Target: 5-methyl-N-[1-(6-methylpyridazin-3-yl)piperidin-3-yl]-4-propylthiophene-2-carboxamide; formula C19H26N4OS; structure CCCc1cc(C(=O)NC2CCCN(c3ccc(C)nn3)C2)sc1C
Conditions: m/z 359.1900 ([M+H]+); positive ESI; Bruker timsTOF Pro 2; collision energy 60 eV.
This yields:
- S over 30%: 167.0530 [C9H11OS+]
- M 5 to 30%: 91.0544, 110.0187 [C6H6S+], 122.0715 [C6H8N3+], 138.0137, 139.0212 [C7H7OS+], 148.0870 [C8H10N3+], 176.1184 [C10H14N3+]
CCS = 192.3
